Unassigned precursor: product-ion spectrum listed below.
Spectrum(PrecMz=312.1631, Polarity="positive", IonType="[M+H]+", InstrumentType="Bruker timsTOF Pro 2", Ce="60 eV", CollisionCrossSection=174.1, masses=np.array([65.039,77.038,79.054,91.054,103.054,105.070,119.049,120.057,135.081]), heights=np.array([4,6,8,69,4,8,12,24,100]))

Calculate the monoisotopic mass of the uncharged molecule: 311.1555. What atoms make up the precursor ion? C16H26NO3S+. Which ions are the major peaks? 135.081 C9H11O+; 120.057 C8H8O+; 119.049 C8H7O+; 91.054 C7H7+; 79.054 C6H7+. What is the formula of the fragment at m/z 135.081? C9H11O+. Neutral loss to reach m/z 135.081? C7H15NO2S. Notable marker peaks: 91.054 = benzyl/tropylium; 77.038 = phenyl. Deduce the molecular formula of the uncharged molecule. C16H25NO3S. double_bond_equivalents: 5. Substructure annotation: methoxy; tertiary amine; benzene ring. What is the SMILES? COc1ccc(CN2CCC(C)(C)S(=O)(=O)CC2)cc1C.
